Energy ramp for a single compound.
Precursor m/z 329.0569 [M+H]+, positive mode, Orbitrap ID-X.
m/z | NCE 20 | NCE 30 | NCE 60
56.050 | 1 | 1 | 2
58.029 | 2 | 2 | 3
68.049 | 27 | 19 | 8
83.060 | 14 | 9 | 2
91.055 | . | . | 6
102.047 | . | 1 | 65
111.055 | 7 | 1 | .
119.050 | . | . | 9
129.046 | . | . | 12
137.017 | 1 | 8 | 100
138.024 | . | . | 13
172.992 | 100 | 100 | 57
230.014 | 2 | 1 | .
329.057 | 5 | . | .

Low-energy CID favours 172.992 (C8H7Cl2+), whereas high-energy CID favours 137.017 (C8H6Cl+).
FORMULA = C13H14Cl2N4O2
SMILES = c1(Cl)cc(Cl)ccc1C(C)NC(=O)Cn1cc(CO)nn1
